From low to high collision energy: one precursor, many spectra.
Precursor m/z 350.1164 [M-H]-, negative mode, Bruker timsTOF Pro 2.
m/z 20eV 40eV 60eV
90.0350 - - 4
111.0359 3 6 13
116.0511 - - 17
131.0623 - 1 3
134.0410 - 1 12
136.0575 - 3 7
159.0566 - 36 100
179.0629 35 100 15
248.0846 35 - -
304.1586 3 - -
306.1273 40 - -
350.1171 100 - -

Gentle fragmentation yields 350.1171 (C16H17FN3O5-) as the main ion, while stronger fragmentation makes 159.0566 (C9H7N2O-) the main ion.
Q: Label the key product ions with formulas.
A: 306.1273 C15H17FN3O3-, 248.0846 C12H11FN3O2-, 179.0629 C9H8FN2O-, 159.0566 C9H7N2O-, 134.0410 C8H5FN-, 116.0511 C8H6N-
Q: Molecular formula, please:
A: C16H18FN3O5
Q: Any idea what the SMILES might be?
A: C1CNC(=O)N1c1ccc(F)c(C(=O)N2CCOCC2CC(=O)O)c1
